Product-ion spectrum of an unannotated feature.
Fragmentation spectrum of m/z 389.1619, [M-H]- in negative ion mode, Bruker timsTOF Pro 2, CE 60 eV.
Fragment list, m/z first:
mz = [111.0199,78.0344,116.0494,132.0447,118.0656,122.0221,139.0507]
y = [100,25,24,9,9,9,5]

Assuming [M-H]-, subtracting the adduct gives 389.1619 + 1.0073 = 390.1692 Da for the neutral.
109 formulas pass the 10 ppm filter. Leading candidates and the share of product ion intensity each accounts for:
C22H22N4O3 0.0 ppm, 100%
C12H20F2N10O3 +1.0 ppm, 100%
C14H26N6O5S +1.6 ppm, 100%
C15H22N10OS -1.8 ppm, 100%
C17H23ClN8O +2.2 ppm, 100%
Coverage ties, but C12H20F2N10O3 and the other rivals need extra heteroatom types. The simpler C22H22N4O3 is right (0.0 ppm; RDBE 14).
Peak-by-peak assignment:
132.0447 C8H6NO-, loss of C14H15N3O2
118.0656 C8H8N-, loss of C14H13N3O3
116.0494 C8H6N-, loss of C14H15N3O3
111.0199 C4H3N2O2-, loss of C18H18N2O
78.0344 C5H4N-, loss of C17H17N3O3
Substructure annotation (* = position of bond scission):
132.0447 *Cc1ccccc1NC(*)=O
118.0656 *N1CCc2ccccc21
116.0494 *N1CCc2ccccc21
The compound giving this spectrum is N-{2-[(2,3-dihydro-1H-indol-1-yl)methyl]phenyl}-6,8-dioxo-5,7-diazaspiro[3.4]octane-2-carboxamide, C22H22N4O3, SMILES O=C1NC(=O)C2(CC(C(=O)Nc3ccccc3CN3CCc4ccccc43)C2)N1.
